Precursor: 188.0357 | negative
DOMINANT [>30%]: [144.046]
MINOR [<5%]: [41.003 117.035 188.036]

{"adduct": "[M-H]-", "candidate_formulas": "C10H7NO3 (+2.0 ppm), C5H10F3NOS (-2.9 ppm), C8H9F2NS (+3.2 ppm), C7H8FNO4 (-4.0 ppm)", "formula": "C10H7NO3", "neutral_losses": "CO2 (carbon dioxide) to 144.046", "smiles": "O=C(O)c1cnc(-c2ccccc2)o1", "name": "2-phenyloxazole-5-carboxylic acid", "instrument": "Orbitrap ID-X", "collision_energy": "NCE 15%"}
